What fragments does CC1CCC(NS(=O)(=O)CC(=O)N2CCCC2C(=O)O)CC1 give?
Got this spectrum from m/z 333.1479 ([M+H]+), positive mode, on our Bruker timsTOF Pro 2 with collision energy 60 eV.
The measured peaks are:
150.0227 4, 128.0724 2,
114.0530 4, 100.0766 7,
98.0602 22, 70.0655 100,
68.0509 3
